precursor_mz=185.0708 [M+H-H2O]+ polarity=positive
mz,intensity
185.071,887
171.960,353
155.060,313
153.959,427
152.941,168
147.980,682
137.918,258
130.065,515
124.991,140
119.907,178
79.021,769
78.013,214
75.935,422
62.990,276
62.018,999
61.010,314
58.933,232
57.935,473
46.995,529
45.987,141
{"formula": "C11H10N2O2", "groups": "carboxylic acid; pyridine", "name": "1-(pyridin-4-ylmethyl)-1H-pyrrole-2-carboxylic acid", "smiles": "O=C(O)c1cccn1Cc1ccncc1", "instrument": "Orbitrap ID-X, MSn scans merged into one pseudo-MS2", "collision_energy": "merged NCE 20/40/45/60"}
